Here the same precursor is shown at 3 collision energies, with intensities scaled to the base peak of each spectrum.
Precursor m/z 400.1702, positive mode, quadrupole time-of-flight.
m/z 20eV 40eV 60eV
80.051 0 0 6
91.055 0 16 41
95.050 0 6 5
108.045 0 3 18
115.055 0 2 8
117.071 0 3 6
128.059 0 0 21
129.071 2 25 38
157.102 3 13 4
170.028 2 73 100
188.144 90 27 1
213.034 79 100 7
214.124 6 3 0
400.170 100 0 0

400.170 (C21H26N3O3S+) is most intense at low collision energy but is overtaken by 170.028 (C7H8NO2S+) at high collision energy.
Give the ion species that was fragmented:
[M+H]+
Base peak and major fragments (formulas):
188.144 C13H18N+, 170.028 C7H8NO2S+, 157.102 C12H13+, 129.071 C10H9+, 108.045 C6H6NO+, 91.055 C7H7+
Formula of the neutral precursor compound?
C21H25N3O3S
Assigned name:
N-[(3-methanesulfonylpyridin-2-yl)methyl]-8-phenyl-6-azaspiro[3.4]octane-6-carboxamide
Structure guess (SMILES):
CS(=O)(=O)c1cccnc1CNC(=O)N1CC(c2ccccc2)C2(CCC2)C1
